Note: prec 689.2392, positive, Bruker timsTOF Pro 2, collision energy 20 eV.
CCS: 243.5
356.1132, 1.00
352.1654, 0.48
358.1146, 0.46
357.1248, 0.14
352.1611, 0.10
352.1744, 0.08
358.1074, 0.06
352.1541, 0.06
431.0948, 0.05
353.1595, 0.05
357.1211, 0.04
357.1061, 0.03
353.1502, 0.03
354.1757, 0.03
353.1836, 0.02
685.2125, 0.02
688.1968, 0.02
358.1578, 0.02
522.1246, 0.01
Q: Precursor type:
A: [2M+Na]+
Q: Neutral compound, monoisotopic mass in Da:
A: 333.1244
Q: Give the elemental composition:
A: C17H20ClN3O2
Q: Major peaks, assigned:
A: 356.1132 C17H20ClN3NaO2+
